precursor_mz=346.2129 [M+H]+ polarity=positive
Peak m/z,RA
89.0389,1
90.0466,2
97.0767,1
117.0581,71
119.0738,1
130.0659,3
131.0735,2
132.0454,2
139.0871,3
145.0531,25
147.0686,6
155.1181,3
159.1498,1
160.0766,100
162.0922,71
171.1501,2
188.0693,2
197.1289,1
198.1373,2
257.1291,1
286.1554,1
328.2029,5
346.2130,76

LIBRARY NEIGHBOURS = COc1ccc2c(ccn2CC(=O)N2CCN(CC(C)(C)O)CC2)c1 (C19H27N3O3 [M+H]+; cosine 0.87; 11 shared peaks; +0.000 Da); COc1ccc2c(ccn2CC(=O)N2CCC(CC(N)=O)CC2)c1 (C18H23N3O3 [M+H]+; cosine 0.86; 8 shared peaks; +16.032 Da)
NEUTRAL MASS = 345.2052
FORMULA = C19H27N3O3
GROUPS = amide, alcohol, methoxy, tertiary amine, benzene ring, indole, piperazine
SMILES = CCC(O)CN1CCN(C(=O)Cn2ccc3cc(OC)ccc32)CC1
NAME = 1-[4-(2-hydroxybutyl)piperazin-1-yl]-2-(5-methoxy-1H-indol-1-yl)ethan-1-one
INSTRUMENT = Bruker timsTOF Pro 2
COLLISION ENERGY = 20/40/60 eV combined
CCS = 178.4
